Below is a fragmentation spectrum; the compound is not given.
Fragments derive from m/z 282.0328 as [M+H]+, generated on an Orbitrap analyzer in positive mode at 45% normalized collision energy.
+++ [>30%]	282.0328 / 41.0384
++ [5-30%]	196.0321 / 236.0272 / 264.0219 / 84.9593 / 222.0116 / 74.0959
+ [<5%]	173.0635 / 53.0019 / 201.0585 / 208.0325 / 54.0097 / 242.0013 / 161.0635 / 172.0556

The [M+H]+ assignment implies a neutral mass of 282.0328 - 1.0073 = 281.0255 Da.
22 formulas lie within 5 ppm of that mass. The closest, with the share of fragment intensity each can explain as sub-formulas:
C13H9ClFNO3 +0.1 ppm, 91%
C12H9FNO4P +0.7 ppm, 91%
C14H7N3O2S -1.3 ppm, 71%
C11H5F2N3O4 +2.5 ppm, 74%
C9H7F4N3OS +3.3 ppm, 74%
Product-ion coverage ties C13H9ClFNO3 with C12H9FNO4P; formula assigned as C13H9ClFNO3 (+0.1 ppm, RDBE 9).
How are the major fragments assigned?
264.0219 C13H8ClFNO2+, loss of water (H2O)
236.0272 C12H8ClFNO+, loss of formic acid (or H2O + CO) (CH2O2)
222.0116 C11H6ClFNO+, loss of C2H4O2
196.0321 C10H8ClFN+, loss of C3H2O3
41.0384 C3H5+, loss of C10H5ClFNO3
Substructure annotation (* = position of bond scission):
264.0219 *C(=O)c1cn(C2CC2)c2cc(Cl)c(F)cc2c1=O
236.0272 *c1cn(C2CC2)c2cc(Cl)c(F)cc2c1=O
Everything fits c12cc(F)c(Cl)cc1n(C1CC1)cc(C(=O)O)c2=O, a C13H9ClFNO3 molecule.
